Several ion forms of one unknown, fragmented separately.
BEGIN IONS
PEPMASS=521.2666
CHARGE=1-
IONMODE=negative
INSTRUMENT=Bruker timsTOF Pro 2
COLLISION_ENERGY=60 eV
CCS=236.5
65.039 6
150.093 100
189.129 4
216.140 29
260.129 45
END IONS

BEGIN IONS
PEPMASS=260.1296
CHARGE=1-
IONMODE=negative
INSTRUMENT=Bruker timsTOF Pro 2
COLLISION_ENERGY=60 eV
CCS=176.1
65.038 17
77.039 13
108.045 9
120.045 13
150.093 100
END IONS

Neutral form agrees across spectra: 261.1369 from 521.2666 as [2M-H]-; 261.1369 from 260.1296 as [M-H]-.
Q: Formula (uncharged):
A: C15H19NO3
Q: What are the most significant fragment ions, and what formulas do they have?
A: from the [2M-H]- precursor, 260.129 C15H18NO3-, 216.140 C14H18NO-, 150.093 C9H12NO-, 65.039 C5H5-
Q: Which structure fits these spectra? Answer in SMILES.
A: O=C(NC1CC2(C(=O)O)CC12)C1C2C3CCC(C3)C12
